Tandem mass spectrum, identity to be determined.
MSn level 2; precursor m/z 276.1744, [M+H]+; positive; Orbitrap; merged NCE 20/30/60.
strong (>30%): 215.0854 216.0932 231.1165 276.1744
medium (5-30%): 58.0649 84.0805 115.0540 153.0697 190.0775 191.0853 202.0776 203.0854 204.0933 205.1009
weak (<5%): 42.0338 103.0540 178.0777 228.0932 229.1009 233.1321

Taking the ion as [M+H]+, the neutral mass is 276.1744 - 1.0073 = 275.1671 Da.
Mass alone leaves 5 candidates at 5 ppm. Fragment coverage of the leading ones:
C12H22F5N -0.4 ppm, 57%
C10H19F2N7 +0.4 ppm, 66%
C20H21N -1.0 ppm, 73%
C12H25N3O2S +1.4 ppm, 34%
Note: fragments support C20H21N best. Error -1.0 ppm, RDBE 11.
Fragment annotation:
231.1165 C18H15+, loss of dimethylamine or ethylamine (C2H7N)
216.0932 C17H12+, loss of C3H10N
215.0854 C17H11+, loss of C3H11N
84.0805 C5H10N+, loss of C15H12
58.0649 C3H8N+, loss of C17H14; dimethyliminium
Fragments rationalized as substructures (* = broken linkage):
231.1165 *CCC=C1c2ccccc2C=Cc2ccccc21
216.0932 *CC=C1c2ccccc2C=Cc2ccccc21
215.0854 *CC=C1c2ccccc2C=Cc2ccccc21
58.0649 *CN(C)C
What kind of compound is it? Benzenoids / Dibenzocycloheptenes
The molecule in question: cyclobenzaprine (C20H21N), SMILES c12ccccc1C=Cc1ccccc1C2=CCCN(C)C.
